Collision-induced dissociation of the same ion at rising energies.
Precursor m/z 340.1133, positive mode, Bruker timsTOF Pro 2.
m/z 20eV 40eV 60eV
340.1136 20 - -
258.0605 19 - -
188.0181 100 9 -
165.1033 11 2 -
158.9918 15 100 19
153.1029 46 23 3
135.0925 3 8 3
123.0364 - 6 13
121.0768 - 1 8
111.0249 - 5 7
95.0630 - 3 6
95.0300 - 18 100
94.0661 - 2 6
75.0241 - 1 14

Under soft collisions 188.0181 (C7H7FNO2S+) leads; under hard collisions 95.0300 (C6H4F+) leads.
- Adduct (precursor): [M+H]+
- Molecular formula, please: C15H18FN3O3S
- Suggested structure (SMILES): Cn1cc(C2OCCC2CNS(=O)(=O)c2ccccc2F)cn1
